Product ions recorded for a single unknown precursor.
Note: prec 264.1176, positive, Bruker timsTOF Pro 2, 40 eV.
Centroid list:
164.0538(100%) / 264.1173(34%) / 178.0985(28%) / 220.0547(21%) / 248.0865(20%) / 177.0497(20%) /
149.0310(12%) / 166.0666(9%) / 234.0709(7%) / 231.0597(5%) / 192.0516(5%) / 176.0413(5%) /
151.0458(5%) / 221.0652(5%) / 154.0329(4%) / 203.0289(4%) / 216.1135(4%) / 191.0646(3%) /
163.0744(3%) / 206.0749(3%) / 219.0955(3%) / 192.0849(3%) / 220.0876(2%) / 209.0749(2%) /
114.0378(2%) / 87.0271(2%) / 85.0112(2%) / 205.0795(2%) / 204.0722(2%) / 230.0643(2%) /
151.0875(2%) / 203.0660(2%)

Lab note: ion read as [M+H]+, so M = 264.1176 - 1.0073 = 263.1103 Da.
Even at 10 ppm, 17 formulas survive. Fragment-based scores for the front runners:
C10H18FN3O2S -0.2 ppm, 29%
C7H16F3N3O4 +3.9 ppm, 29%
C13H17N3OS +4.1 ppm, 88%
Of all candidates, C13H17N3OS explains the product ions best (+4.1 ppm, RDBE 7).
Consistent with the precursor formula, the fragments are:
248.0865 C12H14N3OS+, loss of CH4
234.0709 C11H12N3OS+, loss of C2H6
231.0597 C12H11N2OS+, loss of CH7N
220.0547 C10H10N3OS+, loss of C3H8
206.0749 C10H12N3S+, loss of C3H6O
203.0289 C10H7N2OS+, loss of C3H11N
Correct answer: CCc1csc(-c2c(CC)c(CC)n[nH]c2=O)n1 with formula C13H17N3OS
